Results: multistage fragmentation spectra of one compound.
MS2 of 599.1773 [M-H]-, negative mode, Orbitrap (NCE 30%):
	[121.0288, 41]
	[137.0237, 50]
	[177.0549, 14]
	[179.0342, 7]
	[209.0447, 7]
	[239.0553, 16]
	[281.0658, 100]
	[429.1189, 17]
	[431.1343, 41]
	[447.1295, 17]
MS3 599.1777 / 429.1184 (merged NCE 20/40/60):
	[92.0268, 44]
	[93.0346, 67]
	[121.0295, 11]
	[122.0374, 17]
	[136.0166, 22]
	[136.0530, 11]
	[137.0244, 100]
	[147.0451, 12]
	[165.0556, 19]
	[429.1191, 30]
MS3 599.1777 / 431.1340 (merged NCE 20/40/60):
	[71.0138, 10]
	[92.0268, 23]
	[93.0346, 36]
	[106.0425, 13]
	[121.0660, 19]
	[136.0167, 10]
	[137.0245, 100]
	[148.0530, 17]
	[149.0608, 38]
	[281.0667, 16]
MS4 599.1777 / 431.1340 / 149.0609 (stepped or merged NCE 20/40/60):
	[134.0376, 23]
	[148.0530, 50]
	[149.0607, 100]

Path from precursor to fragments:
C30H31O13-, minus C8H10O4 gives C22H21O9-
C30H31O13-, minus C8H8O4 gives C22H23O9-, minus C13H14O7 gives C9H9O2-
formula: C30H32O13
class: Prenol lipids
np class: Terpenoids; Monoterpenoids
smiles: CC12CC3(O)OC(O1)C1(COC(=O)c4ccccc4)C3CC21OC1OC(COC(=O)c2ccc(O)cc2)C(O)C(O)C1O
name: mudanpioside C
main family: Paeoniaceae
